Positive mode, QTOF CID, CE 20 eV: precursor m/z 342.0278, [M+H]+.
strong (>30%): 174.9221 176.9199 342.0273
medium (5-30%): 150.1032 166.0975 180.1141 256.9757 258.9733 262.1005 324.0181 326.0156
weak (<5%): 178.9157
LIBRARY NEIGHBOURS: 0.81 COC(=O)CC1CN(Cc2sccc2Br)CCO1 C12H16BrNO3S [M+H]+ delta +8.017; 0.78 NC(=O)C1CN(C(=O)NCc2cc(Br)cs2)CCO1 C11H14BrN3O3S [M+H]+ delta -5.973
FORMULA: C13H16BrN3OS
SMILES: c1cc(CNC2CCOC2c2nccn2C)sc1Br
